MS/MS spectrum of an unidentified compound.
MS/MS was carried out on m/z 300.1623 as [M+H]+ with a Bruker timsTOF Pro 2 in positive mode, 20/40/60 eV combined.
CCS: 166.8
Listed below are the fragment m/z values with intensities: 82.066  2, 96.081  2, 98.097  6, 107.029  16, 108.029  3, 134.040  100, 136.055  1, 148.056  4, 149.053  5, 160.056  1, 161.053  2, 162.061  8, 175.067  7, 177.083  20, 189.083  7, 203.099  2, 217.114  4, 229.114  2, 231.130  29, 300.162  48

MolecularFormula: C16H18FN5. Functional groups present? tertiary amine; nitrile; benzene ring; piperidine; aryl fluoride. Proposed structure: N#Cc1cc(F)ccc1CN1CCCC(Cn2ccnn2)C1.
